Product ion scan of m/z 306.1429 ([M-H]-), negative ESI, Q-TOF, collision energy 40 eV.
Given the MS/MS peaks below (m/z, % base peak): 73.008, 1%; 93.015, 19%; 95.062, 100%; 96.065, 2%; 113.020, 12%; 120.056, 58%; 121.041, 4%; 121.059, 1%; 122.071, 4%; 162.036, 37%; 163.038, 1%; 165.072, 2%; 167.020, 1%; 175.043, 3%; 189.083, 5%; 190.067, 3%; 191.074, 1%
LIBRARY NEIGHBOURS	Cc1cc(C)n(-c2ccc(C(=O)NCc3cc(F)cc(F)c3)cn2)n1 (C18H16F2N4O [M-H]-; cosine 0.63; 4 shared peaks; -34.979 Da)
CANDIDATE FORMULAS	C8H21ClF3N7 (+0.9 ppm), C16H19F2N3O (+1.8 ppm), C14H24F2NO2P (-3.6 ppm), C16H22FN3S (-5.4 ppm), C10H22ClN7O2 (-7.1 ppm); 21 CHNOPSFCl formulas within 10 ppm
FORMULA	C16H19F2N3O
FRAGMENTS	162.036 C9H5FNO-, 120.056 C6H6N3-, 93.015 C6H2F-
SMILES	CCCC(NC(=O)Cc1cc(C)[nH]n1)c1ccc(F)cc1F
